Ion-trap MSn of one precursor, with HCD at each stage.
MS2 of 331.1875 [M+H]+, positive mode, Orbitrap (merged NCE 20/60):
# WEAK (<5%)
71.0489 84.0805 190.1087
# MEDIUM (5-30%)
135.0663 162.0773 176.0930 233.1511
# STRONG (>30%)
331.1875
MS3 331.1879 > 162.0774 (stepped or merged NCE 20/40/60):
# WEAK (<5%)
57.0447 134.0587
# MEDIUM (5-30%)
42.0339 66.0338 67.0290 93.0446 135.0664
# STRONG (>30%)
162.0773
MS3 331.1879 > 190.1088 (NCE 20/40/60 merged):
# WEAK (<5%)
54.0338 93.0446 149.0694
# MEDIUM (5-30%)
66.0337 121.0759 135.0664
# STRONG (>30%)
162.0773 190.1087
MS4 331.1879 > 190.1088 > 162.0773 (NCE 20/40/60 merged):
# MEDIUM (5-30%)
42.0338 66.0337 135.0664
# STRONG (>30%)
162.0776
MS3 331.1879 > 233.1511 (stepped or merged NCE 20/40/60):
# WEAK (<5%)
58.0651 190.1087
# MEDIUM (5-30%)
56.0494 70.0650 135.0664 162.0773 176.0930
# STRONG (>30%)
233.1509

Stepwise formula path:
C16H23N6O2+ -(C9H15NO2)-> C7H8N5+
C16H23N6O2+ -(C7H11NO2)-> C9H12N5+ -(C2H4)-> C7H8N5+
C16H23N6O2+ -(C5H6O2)-> C11H17N6+
FORMULA	C16H22N6O2
SMILES	Cc1nnc2ccc(N3CCCN(C(=O)C4CCOC4)CC3)nn12
